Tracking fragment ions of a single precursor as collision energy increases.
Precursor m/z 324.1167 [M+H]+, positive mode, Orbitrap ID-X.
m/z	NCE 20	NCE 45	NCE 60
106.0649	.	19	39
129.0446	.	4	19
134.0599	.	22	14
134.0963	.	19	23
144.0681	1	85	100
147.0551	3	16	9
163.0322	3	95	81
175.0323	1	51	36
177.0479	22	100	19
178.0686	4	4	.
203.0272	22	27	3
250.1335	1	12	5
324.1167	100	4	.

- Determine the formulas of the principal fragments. 203.0272 C10H7N2OS+, 177.0479 C9H9N2S+, 175.0323 C9H7N2S+, 163.0322 C8H7N2S+, 134.0963 C9H12N+, 134.0599 C8H8NO+, 129.0446 C8H5N2+, 106.0649 C7H8N+
- Give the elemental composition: C18H17N3OS
- Tentative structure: CCc1ccc(NC(=O)CSc2ncnc3ccccc23)cc1
